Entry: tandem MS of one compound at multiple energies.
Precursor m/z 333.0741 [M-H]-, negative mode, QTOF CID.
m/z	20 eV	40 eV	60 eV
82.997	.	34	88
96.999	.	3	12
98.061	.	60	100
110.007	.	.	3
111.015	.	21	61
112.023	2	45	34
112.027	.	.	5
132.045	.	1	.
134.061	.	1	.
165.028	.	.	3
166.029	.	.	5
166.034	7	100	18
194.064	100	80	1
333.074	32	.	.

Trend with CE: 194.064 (C10H12NOS-) dominant early, 98.061 (C5H8NO-) dominant late.
1. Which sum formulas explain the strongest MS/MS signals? 194.064 C10H12NOS-; 166.034 C8H8NOS-; 112.023 C5H6NS-; 111.015 C5H5NS-; 98.061 C5H8NO-; 82.997 C4H3S-
2. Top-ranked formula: C16H18N2O2S2
3. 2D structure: O=C(NCc1ccsc1)C1(C(=O)NCc2ccsc2)CCC1
